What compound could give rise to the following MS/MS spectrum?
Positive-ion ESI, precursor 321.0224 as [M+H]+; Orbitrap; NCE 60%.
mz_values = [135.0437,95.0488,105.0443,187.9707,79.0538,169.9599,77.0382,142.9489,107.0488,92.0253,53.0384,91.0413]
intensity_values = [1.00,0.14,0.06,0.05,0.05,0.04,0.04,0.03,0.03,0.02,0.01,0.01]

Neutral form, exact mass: 320.0160. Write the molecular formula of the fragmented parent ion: C14H14BrN2O2+. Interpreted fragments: 135.0437 C8H7O2+; 105.0443 C6H5N2+; 95.0488 C6H7O+. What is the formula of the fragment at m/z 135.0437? C8H7O2+. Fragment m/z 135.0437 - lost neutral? C6H7BrN2. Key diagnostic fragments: 135.0437 = methylenedioxybenzyl or methoxybenzoyl, 77.0382 = phenyl. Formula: C14H13BrN2O2. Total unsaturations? 9. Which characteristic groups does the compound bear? amide, methoxy, benzene ring, pyridine, aryl bromide. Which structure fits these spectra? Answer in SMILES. c1ccc(C(=O)Nc2ccc(Br)c(C)n2)c(OC)c1.
